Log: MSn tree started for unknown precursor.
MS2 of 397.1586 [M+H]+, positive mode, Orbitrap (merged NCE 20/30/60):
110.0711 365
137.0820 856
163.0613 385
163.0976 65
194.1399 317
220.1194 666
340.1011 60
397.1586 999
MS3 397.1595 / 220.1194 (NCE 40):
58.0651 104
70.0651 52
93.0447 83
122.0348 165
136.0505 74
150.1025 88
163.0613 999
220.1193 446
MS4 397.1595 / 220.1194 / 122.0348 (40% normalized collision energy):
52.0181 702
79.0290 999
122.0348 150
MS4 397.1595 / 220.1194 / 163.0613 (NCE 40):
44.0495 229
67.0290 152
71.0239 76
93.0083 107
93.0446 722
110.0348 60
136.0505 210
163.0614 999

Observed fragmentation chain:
C17H20F3N6O2+, minus C7H6F3NO gives C10H14N5O+, minus C5H10N2 gives C5H4N3O+
C17H20F3N6O2+, minus C7H6F3NO gives C10H14N5O+, minus C3H7N gives C7H7N4O+
What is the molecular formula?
C17H19F3N6O2
Proposed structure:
C1CN(c2cc(NC(=O)Nc3ccc(OC(F)(F)F)cc3)ncn2)CCN1C
